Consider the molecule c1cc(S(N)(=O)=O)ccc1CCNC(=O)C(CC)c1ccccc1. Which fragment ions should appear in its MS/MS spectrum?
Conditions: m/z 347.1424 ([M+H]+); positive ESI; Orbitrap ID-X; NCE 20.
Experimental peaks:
dominant: 347.142 [C18H23N2O3S+] 330.116 [C18H20NO3S+] 282.149 119.085 [C9H11+]
intermediate: 167.016 [C8H7O2S+] 136.076 [C8H10NO+] 184.043 [C8H10NO2S+] 209.133
